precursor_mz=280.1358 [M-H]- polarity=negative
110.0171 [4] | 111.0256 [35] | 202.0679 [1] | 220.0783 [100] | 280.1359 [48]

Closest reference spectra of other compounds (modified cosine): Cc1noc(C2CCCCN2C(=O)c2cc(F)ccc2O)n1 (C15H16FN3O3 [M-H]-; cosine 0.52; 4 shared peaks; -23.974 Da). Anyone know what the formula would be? C15H20FNO3. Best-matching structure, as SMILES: CCCOC1CCCN(C(=O)c2cc(F)ccc2O)C1. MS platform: Bruker timsTOF Pro 2. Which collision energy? 20/40/60 eV combined. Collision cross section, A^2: 165.4.
